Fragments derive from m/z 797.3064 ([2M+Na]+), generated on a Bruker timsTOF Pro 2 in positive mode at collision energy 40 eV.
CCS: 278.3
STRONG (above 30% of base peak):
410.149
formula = C20H22FN3O4
